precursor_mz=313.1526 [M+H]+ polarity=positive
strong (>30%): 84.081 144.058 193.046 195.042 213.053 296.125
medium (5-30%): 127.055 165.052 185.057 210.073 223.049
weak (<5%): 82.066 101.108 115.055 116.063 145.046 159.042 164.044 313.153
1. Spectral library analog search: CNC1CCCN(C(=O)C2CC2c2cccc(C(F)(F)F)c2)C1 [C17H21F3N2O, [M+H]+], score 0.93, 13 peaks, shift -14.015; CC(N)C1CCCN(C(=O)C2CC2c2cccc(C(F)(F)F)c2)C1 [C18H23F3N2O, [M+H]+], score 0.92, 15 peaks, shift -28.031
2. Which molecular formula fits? C16H19F3N2O
3. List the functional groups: amide, primary amine, benzene ring, pyrrolidine, trifluoromethyl
4. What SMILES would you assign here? NCC1CCCN1C(=O)C1CC1c1cccc(C(F)(F)F)c1
5. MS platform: Bruker timsTOF Pro 2
6. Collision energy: 40 eV
7. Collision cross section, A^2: 180.3
